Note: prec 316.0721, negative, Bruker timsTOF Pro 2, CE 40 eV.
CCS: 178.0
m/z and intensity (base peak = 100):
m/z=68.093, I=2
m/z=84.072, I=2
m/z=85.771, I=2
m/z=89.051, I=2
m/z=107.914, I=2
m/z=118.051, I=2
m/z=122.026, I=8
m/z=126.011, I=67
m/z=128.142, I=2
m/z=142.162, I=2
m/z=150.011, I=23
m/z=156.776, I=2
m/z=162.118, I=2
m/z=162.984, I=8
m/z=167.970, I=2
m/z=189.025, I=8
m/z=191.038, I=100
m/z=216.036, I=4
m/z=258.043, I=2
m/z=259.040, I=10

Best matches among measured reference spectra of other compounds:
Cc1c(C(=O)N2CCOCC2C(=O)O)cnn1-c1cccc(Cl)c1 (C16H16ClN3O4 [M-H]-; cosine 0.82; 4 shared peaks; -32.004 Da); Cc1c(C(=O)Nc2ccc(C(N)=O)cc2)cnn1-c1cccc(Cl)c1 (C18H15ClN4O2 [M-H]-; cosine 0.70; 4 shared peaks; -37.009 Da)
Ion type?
[M-H]-
Predicted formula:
C13H12ClN7O
Which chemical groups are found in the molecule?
amide; benzene ring; pyrazole; aryl chloride
Best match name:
1-(4-chlorophenyl)-N,5-dimethyl-N-(1H-1,2,3,4-tetrazol-5-yl)-1H-pyrazole-4-carboxamide
Predicted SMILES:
Cc1c(C(=O)N(C)c2nnn[nH]2)cnn1-c1ccc(Cl)cc1
